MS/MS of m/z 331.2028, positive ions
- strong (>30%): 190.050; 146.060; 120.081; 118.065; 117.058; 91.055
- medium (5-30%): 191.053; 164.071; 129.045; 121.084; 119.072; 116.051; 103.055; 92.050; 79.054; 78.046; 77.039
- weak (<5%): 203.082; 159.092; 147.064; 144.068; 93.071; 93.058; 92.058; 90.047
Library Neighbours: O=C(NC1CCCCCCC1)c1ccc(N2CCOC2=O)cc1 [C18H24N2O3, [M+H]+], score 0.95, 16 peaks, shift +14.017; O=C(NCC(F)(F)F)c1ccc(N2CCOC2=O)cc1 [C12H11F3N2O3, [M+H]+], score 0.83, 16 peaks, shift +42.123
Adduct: [M+H]+
Neutral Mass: 330.1943
Formula: C19H26N2O3
Smiles: CN(C(=O)c1ccc(N2CCOC2=O)cc1)C1CCCCCCC1
Instrument: Bruker timsTOF Pro 2
Collision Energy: 60 eV
Ccs: 182.0
